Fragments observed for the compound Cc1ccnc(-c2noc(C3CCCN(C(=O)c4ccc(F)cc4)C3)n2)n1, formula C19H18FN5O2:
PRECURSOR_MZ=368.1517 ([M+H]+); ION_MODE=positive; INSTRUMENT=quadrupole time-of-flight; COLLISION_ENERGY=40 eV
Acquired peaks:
major (30-100%) at m/z 123.024 [C7H4FO+].
moderate (5-30%) at m/z 95.029 [C6H4F+].
minor (0-5%) at m/z 229.108 [C12H13N4O+].
